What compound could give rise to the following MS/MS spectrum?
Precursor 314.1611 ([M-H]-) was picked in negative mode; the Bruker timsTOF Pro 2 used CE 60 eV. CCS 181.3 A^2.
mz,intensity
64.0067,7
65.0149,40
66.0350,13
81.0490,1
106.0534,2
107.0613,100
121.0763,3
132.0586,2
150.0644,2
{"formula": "C16H21N5O2", "rdbe": "9", "groups": "amide; pyrazole", "smiles": "Cn1nccc1C1OCCC1CNC(=O)c1cc(C2CC2)[nH]n1"}
